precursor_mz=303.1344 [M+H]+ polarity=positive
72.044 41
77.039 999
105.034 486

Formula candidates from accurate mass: C16H18N2O4 (+1.5 ppm), C15H21F2O2P (+7.9 ppm), C16H19ClN4 (-8.9 ppm); 41 CHNOPSFCl formulas within 10 ppm
Suggest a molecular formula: C16H18N2O4
What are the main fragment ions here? 77.039 C6H5+; 72.044 C3H6NO+
Structure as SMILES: Cc1noc(-c2ccccc2)c1C(=O)OCCC(=O)N(C)C
Instrument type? Bruker timsTOF Pro 2
Energy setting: 60 eV
Collision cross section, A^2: 173.0
